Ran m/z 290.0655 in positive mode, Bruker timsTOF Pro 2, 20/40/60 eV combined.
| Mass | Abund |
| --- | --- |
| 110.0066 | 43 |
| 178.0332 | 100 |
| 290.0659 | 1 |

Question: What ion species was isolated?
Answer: [M+H]+
Question: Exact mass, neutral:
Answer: 289.0573
Question: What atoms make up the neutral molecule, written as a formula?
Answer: C15H12FNO2S
Question: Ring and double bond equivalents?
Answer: 10
Question: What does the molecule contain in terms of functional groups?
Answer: benzene ring, thiophene, aryl fluoride
Question: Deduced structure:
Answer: Cc1oc(-c2cccs2)nc1COc1ccccc1F
